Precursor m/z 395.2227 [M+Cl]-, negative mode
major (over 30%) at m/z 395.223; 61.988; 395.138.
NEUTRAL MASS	360.2525
FORMULA	C20H32N4O2
INSTRUMENT	Orbitrap ID-X
COLLISION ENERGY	NCE 15%
